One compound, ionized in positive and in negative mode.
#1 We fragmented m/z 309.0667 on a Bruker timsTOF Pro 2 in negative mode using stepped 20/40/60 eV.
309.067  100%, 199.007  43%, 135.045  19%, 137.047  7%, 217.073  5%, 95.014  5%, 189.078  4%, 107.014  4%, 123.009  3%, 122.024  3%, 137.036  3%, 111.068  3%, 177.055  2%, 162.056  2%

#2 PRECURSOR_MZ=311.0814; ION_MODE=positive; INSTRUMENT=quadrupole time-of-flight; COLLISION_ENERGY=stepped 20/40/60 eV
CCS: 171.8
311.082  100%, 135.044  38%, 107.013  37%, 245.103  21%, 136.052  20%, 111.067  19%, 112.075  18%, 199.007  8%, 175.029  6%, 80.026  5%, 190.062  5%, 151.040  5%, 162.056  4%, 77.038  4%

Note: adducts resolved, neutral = 310.0740 from 309.0667 as [M-H]-; 310.0741 from 311.0814 as [M+H]+.
{"formula": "C12H14N4O4S", "fragments": "from the [M-H]- precursor, 199.007 C8H7O4S-, 135.045 C8H7O2-, 111.068 C4H7N4-, 107.014 C6H3O2-", "smiles": "CCc1n[nH]c(NS(=O)(=O)c2ccc3c(c2)OCCO3)n1"}
